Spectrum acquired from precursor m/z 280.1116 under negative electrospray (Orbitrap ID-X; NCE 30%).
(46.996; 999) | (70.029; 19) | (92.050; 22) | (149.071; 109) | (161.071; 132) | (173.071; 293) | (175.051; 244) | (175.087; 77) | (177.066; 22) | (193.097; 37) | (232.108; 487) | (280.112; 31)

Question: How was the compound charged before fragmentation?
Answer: [M-H]-
Question: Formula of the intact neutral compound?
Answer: C13H19N3O2S
Question: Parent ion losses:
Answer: CH4S (methanethiol) to 232.108
Question: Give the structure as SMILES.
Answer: CNC(=O)c1cccc(NC(=O)C(N)CCSC)c1
